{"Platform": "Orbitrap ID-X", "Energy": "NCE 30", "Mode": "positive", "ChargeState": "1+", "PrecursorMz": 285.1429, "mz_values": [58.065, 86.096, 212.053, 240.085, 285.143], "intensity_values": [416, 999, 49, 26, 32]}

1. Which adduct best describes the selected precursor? [M+H]+
2. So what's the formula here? C17H20N2S
3. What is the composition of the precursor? C17H21N2S+
4. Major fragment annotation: 212.053 C13H10NS+; 86.096 C5H12N+; 58.065 C3H8N+
5. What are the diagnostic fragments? 58.065 = dimethyliminium
6. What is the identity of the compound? promazine
7. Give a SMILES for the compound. CN(C)CCCN1c2ccccc2Sc2ccccc21
